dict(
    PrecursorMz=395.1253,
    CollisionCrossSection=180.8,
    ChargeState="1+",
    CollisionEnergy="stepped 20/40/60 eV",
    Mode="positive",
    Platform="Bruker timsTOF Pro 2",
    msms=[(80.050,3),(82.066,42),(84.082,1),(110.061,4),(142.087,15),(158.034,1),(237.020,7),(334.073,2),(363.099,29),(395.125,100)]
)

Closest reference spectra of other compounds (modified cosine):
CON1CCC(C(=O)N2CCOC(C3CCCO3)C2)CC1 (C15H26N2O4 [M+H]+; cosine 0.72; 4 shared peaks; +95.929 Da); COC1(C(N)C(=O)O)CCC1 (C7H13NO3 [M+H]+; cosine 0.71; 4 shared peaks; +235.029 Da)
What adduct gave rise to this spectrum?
[M+H]+
Give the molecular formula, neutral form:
C16H21F3N2O4S
Major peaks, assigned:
363.099 C15H18F3N2O3S+, 237.020 C9H8F3O2S+, 142.087 C7H12NO2+, 82.066 C5H8N+
Neutral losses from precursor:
CH4O (methanol) to 363.099
Groups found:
amide; sulfone; methoxy; secondary amine; benzene ring; piperidine; trifluoromethyl
Canonical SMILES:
CS(=O)(=O)c1cc(CNC(=O)C2CCNCC2OC)cc(C(F)(F)F)c1
Title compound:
N-{[3-methanesulfonyl-5-(trifluoromethyl)phenyl]methyl}-3-methoxypiperidine-4-carboxamide
